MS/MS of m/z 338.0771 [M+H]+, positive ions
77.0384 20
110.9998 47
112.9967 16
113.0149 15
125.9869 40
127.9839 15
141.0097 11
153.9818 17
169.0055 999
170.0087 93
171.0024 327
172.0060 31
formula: C14H15ClF3NO3
fragments: 169.0055 C8H6ClO2+; 125.9869 C6H3ClO+; 110.9998 C6H4Cl+
rdbe: 6
groups: amide, alcohol, methoxy, benzene ring, piperidine, trifluoromethyl, aryl chloride
smiles: COc1cc(Cl)ccc1C(=O)N1CCCC(O)(C(F)(F)F)C1
name: 1-(4-chloro-2-methoxybenzoyl)-3-(trifluoromethyl)piperidin-3-ol
instrument: Bruker timsTOF Pro 2
collision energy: 40 eV
ccs: 168.0
